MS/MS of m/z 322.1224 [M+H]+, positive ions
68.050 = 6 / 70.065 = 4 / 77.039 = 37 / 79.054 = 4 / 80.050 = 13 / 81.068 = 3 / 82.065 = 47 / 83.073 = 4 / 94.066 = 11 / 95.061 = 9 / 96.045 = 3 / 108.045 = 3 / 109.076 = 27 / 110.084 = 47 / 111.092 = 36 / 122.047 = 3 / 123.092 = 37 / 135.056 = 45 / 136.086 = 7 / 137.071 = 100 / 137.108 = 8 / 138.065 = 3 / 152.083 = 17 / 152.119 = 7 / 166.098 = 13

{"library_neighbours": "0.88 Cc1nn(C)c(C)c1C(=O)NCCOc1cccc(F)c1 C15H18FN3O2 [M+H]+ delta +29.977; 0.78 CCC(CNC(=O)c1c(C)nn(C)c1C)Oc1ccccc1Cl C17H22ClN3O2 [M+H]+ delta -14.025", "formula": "C15H19N3O3S", "fragments": "137.071 C7H9N2O+; 135.056 C7H7N2O+; 110.084 C6H10N2+", "smiles": "Cc1nn(C)c(C)c1C(=O)NCCS(=O)(=O)c1ccccc1", "name": "N-[2-(benzenesulfonyl)ethyl]-1,3,5-trimethyl-1H-pyrazole-4-carboxamide", "instrument": "Bruker timsTOF Pro 2", "collision_energy": "60 eV", "ccs": "178.3"}
